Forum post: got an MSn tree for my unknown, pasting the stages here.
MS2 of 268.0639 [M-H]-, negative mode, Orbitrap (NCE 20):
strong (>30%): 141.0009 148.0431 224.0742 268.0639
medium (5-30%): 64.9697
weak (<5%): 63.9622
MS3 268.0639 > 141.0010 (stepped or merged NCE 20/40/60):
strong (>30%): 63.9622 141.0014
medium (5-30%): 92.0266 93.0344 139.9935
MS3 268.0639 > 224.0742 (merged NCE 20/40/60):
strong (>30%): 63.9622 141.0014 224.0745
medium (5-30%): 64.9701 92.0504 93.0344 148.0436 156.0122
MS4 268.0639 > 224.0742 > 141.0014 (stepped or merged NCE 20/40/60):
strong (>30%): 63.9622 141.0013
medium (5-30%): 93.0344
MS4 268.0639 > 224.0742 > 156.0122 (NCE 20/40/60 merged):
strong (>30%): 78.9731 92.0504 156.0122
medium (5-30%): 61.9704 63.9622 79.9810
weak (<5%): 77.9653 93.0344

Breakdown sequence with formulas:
C12H14NO4S- -(C6H9NO2)-> C6H5O2S-
C12H14NO4S- -(CO2)-> C11H14NO2S- -(C5H9N)-> C6H5O2S-
C12H14NO4S- -(CO2)-> C11H14NO2S- -(C5H8)-> C6H6NO2S-
Q: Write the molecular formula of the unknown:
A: C12H15NO4S
Q: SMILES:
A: c1ccc(C(=O)O)cc1S(=O)(=O)N1CCCCC1
